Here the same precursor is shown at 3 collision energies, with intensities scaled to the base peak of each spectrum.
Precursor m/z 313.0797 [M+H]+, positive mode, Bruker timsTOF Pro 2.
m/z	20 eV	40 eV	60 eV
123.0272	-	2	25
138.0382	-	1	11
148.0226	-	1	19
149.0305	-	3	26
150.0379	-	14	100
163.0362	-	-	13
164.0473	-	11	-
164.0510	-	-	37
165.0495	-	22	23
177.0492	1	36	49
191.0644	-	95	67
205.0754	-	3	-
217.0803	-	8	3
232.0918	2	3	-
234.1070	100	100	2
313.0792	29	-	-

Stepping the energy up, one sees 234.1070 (C12H16N3S+) lose its lead to 150.0379 (C8H8NS+).
1. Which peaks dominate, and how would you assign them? 234.1070 C12H16N3S+; 191.0644 C10H11N2S+; 177.0492 C9H9N2S+; 165.0495 C8H9N2S+; 164.0473 C4H10N3O2S+; 150.0379 C8H8NS+; 149.0305 C8H7NS+; 148.0226 C8H6NS+
2. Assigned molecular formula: C12H16N4O2S2
3. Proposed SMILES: Cc1cccc2sc(N3CCN(S(N)(=O)=O)CC3)nc12
4. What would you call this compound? 4-(4-methyl-1,3-benzothiazol-2-yl)piperazine-1-sulfonamide
